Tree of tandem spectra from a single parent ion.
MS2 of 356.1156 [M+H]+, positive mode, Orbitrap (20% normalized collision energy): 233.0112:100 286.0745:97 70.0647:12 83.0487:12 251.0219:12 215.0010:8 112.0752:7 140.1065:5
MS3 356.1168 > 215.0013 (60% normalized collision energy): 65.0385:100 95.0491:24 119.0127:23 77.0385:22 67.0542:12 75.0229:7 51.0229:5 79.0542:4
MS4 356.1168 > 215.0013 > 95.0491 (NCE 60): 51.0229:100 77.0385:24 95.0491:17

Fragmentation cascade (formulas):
C16H22NO6S+ -(C8H15NO)-> C8H7O5S+ -(C2O4S)-> C6H7O+
So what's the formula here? C16H21NO6S. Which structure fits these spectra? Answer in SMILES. COc1cc(C(=O)O)ccc1S(=O)(=O)N(CC1CCOC1)C1CC1.
